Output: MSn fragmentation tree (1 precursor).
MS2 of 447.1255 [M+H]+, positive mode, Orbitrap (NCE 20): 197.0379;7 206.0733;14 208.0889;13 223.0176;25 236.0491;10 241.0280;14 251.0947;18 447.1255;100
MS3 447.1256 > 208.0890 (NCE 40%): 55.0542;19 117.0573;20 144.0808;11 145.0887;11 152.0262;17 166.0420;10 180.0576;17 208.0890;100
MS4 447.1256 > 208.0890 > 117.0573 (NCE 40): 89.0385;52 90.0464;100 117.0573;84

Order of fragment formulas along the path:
C21H24ClN4O3S+ -(C9H9N3O3S)-> C12H15ClN+ -(C4H8Cl)-> C8H7N+
- Give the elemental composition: C21H23ClN4O3S
- Output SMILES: Cc1ccc(Cl)cc1N1CCC(CNC(=O)c2nc(S(C)(=O)=O)n3ccccc23)C1
